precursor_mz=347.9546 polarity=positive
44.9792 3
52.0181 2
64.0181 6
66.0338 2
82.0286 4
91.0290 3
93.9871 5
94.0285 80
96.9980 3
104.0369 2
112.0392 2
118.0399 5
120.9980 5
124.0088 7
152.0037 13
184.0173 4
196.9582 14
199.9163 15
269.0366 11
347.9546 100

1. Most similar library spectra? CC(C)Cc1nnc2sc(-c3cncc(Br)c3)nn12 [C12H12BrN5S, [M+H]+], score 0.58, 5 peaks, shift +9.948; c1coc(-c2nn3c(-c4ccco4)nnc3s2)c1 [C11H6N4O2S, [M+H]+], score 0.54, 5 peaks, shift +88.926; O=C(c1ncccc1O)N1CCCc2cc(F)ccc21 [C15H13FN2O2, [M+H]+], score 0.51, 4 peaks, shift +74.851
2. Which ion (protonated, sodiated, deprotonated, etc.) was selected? [M+H]+
3. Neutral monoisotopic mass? 346.9476
4. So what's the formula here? C12H6BrN5OS
5. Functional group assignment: pyridine; furan; aryl bromide
6. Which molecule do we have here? 6-(5-bromo-3-pyridinyl)-3-(2-furyl)[1,2,4]triazolo[3,4-b][1,3,4]thiadiazole
7. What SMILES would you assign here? Brc1cncc(-c2nn3c(-c4ccco4)nnc3s2)c1
8. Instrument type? Orbitrap ID-X, MSn scans merged into one pseudo-MS2
9. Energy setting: merged NCE 20/30/40/60
